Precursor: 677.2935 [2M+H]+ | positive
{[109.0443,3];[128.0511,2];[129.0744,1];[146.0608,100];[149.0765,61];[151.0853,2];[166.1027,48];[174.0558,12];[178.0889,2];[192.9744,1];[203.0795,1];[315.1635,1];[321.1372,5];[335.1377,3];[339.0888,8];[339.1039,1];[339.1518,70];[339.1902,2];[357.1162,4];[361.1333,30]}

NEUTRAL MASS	338.1431
FORMULA	C20H19FN2O2
FRAGMENTS	166.1027 C10H13FN+; 149.0765 C10H10F+
RDBE	12
GROUPS	amide; lactam; benzene ring; pyrrolidine; aryl fluoride
SMILES	O=C1Nc2ccccc2C1CC(=O)N1CCCC1c1ccc(F)cc1
INSTRUMENT	Bruker timsTOF Pro 2
COLLISION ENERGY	60 eV
CCS	246.6
